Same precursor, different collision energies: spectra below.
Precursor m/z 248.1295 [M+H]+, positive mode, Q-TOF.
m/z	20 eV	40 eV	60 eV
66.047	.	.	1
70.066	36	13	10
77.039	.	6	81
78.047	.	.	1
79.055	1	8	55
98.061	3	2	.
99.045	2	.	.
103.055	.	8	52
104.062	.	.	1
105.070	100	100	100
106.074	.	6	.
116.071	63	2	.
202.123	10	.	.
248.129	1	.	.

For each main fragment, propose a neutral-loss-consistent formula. 116.071 C5H10NO2+, 105.070 C8H9+, 103.055 C8H7+, 79.055 C6H7+, 77.039 C6H5+, 70.066 C4H8N+
Give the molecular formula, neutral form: C14H17NO3
Structure, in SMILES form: Cc1ccc(CC(=O)NC2(C(=O)O)CCC2)cc1
